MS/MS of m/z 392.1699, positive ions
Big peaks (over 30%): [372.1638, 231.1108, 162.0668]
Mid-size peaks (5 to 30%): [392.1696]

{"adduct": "[M+H]+", "neutral_mass": "391.1620", "formula": "C19H20F3N5O", "groups": "aniline nitrogen; urea; benzene ring; piperazine; pyrimidine; trifluoromethyl", "smiles": "C1CN(c2ccc(C(F)(F)F)cc2)CCN1C(=O)Nc1cnc(C2CC2)nc1", "instrument": "Bruker timsTOF Pro 2", "collision_energy": "20 eV", "ccs": "184.6"}
